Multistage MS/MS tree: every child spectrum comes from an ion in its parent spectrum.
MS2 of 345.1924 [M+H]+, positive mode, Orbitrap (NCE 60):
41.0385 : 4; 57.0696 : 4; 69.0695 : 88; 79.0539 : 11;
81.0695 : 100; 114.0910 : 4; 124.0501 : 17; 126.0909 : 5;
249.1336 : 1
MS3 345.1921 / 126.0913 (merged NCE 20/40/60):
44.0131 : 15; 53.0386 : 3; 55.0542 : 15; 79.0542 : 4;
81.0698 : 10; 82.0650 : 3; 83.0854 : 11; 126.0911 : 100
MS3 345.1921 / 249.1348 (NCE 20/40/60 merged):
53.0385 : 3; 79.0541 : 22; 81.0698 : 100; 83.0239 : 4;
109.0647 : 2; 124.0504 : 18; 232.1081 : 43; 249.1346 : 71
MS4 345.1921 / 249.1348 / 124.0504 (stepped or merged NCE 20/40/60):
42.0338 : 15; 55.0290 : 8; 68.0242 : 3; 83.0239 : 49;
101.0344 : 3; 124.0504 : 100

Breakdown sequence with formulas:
C18H25N4O3+, minus C11H13N3O2 gives C7H12NO+
C18H25N4O3+, minus C6H8O gives C12H17N4O2+, minus C7H11NO gives C5H6N3O+
Q: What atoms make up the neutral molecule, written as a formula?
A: C18H24N4O3
Q: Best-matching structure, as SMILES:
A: Cc1nc(-c2noc(C3CCC(NC(=O)C4CCCC4)CC3)n2)co1
